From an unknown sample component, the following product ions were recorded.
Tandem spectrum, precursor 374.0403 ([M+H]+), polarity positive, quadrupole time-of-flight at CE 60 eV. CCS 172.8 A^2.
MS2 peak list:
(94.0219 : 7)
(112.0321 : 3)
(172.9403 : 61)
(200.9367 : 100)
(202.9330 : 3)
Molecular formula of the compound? C15H17BrFNO4. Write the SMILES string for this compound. O=C(O)CCN(CC1CCCO1)C(=O)c1cc(Br)ccc1F.
